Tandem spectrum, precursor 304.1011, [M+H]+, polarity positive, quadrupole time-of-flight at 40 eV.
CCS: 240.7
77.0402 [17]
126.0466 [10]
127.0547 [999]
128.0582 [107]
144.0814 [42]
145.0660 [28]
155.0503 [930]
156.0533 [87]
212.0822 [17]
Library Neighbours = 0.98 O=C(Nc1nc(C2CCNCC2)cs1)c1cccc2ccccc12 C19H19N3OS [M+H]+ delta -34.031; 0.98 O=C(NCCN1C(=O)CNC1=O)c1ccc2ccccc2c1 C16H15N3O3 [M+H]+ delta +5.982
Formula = C16H17NO3S
Fragments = 155.0503 C11H7O+, 144.0814 C10H10N+, 127.0547 C10H7+
Groups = amide; sulfone; benzene ring; pyrrolidine
Smiles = O=S(C)(=O)C1CCN(C(=O)c2ccc3ccccc3c2)C1
